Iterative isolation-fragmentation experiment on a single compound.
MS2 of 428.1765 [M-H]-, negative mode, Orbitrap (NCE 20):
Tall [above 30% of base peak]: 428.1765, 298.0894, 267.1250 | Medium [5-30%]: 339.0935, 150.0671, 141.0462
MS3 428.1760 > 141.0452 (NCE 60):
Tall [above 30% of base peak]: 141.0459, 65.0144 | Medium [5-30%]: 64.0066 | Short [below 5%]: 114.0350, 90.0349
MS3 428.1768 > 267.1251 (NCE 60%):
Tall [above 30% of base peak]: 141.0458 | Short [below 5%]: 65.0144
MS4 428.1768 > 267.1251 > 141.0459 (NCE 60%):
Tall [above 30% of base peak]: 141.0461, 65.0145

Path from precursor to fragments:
C21H26N5O3S- -(C6H11NO2S)-> C15H15N4O-
Best-fit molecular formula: C21H27N5O3S
SMILES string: COCCCNC(=O)CSc1nnc(-c2c[nH]c3ccccc23)n1CC1CCCO1
